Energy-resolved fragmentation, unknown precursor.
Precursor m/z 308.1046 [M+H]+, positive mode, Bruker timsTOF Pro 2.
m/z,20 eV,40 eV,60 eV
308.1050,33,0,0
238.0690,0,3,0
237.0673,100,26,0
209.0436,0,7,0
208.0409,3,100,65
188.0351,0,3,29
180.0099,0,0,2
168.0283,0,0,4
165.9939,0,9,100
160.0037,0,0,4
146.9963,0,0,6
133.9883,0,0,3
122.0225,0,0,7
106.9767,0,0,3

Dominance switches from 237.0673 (C9H12F3N2S+) to 165.9939 (C5H3F3NS+) across the collision energy range.
- Formula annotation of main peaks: 237.0673 C9H12F3N2S+, 208.0409 C8H9F3NS+, 165.9939 C5H3F3NS+
- What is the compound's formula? C12H16F3N3OS
- Compound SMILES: CC(N)C(=O)N1CCCC(c2nc(C(F)(F)F)cs2)C1
